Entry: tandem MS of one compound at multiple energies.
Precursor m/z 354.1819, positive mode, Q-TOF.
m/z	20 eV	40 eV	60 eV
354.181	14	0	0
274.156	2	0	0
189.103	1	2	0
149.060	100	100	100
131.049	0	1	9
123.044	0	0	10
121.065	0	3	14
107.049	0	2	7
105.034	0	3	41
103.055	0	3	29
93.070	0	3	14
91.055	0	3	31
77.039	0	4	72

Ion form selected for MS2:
[M+H]+
Q: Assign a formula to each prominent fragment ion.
149.060 C9H9O2+, 121.065 C8H9O+, 105.034 C7H5O+, 103.055 C8H7+, 93.070 C7H9+, 91.055 C7H7+, 77.039 C6H5+
Empirical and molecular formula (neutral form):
C20H23N3O3
What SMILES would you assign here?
CN1C(=O)CC(CNCc2cccc3c2OCCO3)C1c1ccncc1
